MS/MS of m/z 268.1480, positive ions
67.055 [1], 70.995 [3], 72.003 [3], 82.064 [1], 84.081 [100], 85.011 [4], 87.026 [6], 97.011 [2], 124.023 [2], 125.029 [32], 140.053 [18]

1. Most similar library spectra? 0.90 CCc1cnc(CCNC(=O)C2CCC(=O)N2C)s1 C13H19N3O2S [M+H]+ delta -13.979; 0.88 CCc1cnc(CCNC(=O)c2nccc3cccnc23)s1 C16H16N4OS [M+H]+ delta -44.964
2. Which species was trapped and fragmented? [M+H]+
3. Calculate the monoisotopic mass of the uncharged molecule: 267.1405
4. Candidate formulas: C13H21N3OS (+0.7 ppm), C12H23ClFNO2 (+2.2 ppm), C11H23FNO3P (+2.9 ppm), C12H26ClNOS (-6.1 ppm); 13 CHNOPSFCl formulas within 10 ppm
5. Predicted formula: C13H21N3OS
6. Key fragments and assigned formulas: 140.053 C7H10NS+; 125.029 C6H7NS+; 84.081 C5H10N+
7. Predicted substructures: amide, secondary amine, piperidine, thiazole
8. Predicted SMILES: CCc1cnc(C(C)NC(=O)C2CCCCN2)s1
9. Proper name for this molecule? (2S)-N-[1-(5-ethyl-1,3-thiazol-2-yl)ethyl]piperidine-2-carboxamide
10. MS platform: Bruker timsTOF Pro 2
11. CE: 60 eV
12. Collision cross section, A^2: 163.5
